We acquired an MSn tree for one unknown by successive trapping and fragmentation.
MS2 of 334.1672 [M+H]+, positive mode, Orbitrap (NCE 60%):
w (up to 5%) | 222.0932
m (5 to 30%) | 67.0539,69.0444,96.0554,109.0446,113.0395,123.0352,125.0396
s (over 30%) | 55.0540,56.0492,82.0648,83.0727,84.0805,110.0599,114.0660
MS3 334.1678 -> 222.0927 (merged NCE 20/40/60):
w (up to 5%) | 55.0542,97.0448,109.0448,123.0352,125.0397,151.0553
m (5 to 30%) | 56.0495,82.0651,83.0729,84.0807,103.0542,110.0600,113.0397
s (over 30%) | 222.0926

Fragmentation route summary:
C16H21FN5O2+ -(C4H8N4)-> C12H13FNO2+
Question: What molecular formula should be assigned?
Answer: C16H20FN5O2
Question: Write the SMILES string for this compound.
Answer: Cn1cnc(CNC(=O)N2CCCC2COc2ccc(F)cc2)n1
